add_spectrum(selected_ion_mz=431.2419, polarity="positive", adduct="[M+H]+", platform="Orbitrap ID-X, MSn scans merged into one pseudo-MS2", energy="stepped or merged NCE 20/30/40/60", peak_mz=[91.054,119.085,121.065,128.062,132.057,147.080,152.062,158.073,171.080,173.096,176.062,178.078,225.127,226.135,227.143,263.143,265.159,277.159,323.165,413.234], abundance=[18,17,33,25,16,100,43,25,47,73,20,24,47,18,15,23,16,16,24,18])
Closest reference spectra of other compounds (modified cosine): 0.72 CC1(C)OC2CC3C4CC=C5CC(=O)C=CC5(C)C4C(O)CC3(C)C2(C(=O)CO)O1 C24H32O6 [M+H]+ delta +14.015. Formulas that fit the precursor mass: C16H33F3N6O2S (+2.0 ppm), C25H34O6 (-2.1 ppm), C18H39O9P (+3.4 ppm); 53 CHNOPSFCl formulas within 5 ppm. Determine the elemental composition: C25H34O6. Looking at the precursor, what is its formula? C25H35O6+. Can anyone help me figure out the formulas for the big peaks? 225.127 C16H17O+; 173.096 C12H13O+; 171.080 C12H11O+; 158.073 C11H10O+; 152.062 C12H8+; 147.080 C10H11O+; 128.062 C10H8+; 121.065 C8H9O+. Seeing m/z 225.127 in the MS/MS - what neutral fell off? C9H18O5. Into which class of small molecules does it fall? Lipids and lipid-like molecules > Steroids and steroid derivatives > Hydroxysteroids. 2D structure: CCCC1OC2CC3C4CCC5=CC(=O)C=CC5(C)C4C(O)CC3(C)C2(C(=O)CO)O1. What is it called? budesonide.
